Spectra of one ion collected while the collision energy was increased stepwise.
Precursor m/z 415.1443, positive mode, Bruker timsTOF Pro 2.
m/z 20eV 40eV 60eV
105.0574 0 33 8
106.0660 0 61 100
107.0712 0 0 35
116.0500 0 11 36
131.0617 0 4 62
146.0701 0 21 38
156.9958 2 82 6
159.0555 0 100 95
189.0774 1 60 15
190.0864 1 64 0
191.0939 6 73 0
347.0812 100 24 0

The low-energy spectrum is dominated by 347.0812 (C15H15N4O4S+), the high-energy spectrum by 106.0660 (C7H8N+).
What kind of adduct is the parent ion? [M+H]+. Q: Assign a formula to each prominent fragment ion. 347.0812 C15H15N4O4S+, 191.0939 C9H11N4O+, 189.0774 C9H9N4O+, 159.0555 C9H7N2O+, 156.9958 C6H5O3S+, 146.0701 C8H8N3+, 106.0660 C7H8N+, 105.0574 C7H7N+. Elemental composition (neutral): C20H22N4O4S. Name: 4-(cyclopentyloxy)-N-[2-methyl-3-(5-oxo-4,5-dihydro-1H-1,2,4-triazol-4-yl)phenyl]benzene-1-sulfonamide. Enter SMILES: Cc1c(NS(=O)(=O)c2ccc(OC3CCCC3)cc2)cccc1-n1cn[nH]c1=O.
